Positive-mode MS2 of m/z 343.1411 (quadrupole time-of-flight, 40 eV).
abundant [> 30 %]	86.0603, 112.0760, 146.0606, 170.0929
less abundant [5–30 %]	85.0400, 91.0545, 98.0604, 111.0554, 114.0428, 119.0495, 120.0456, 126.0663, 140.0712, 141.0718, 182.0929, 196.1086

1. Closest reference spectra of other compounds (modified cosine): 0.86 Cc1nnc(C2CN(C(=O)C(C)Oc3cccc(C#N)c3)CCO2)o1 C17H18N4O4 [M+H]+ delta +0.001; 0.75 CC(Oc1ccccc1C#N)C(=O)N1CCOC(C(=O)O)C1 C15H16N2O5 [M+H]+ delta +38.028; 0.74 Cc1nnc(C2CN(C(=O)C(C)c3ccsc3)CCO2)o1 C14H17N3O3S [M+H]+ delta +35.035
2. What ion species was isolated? [M+H]+
3. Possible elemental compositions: C17H18N4O4 (+3.0 ppm), C11H19N8O3P (+6.0 ppm), C17H21ClF2N2O (+8.1 ppm); 65 CHNOPSFCl formulas within 10 ppm
4. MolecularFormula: C17H18N4O4
5. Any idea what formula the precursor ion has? C17H19N4O4+
6. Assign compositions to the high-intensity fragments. 170.0929 C7H12N3O2+; 146.0606 C9H8NO+; 86.0603 C4H8NO+
7. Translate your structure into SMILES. Cc1nnc(C2CN(C(=O)C(C)Oc3ccccc3C#N)CCO2)o1
